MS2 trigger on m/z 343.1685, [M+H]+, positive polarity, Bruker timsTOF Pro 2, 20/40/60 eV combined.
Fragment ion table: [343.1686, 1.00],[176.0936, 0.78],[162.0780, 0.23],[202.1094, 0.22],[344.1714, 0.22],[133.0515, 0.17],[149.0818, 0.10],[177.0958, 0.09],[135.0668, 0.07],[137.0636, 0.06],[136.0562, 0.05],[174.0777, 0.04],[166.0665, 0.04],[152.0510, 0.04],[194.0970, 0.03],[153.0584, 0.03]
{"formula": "C17H19FN6O", "smiles": "COc1cc(N2CCN(c3ncnc4c3cnn4C)CC2)ccc1F"}
